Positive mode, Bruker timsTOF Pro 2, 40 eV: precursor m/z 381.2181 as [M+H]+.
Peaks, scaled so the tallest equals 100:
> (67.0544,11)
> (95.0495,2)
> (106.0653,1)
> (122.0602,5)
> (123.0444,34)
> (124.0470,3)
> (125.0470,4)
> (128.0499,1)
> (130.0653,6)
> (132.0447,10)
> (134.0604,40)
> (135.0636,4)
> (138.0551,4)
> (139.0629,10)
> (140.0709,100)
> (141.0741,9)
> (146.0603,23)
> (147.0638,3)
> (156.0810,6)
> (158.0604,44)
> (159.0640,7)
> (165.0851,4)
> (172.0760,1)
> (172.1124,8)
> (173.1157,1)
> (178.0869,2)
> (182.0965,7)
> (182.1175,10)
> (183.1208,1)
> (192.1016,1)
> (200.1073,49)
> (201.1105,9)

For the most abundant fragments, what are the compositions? 200.1073 C13H14NO+, 158.0604 C10H8NO+, 146.0603 C9H8NO+, 140.0709 C7H10NO2+, 139.0629 C7H9NO2+, 134.0604 C8H8NO+, 123.0444 C7H7O2+, 67.0544 C5H7+
Any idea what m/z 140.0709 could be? C7H10NO2+
The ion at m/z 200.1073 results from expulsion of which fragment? C10H15NO2
Formula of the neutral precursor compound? C23H28N2O3
Can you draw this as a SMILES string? COc1ccc(OC(C)C)c(NC2CCC3(CC2)C(=O)Nc2ccccc23)c1
